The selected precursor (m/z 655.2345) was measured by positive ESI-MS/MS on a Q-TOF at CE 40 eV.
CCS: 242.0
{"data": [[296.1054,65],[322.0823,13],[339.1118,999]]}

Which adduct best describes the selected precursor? [2M+Na]+
Provide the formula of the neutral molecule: C17H17FN2O3
Main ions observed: 339.1118 C17H17FN2NaO3+
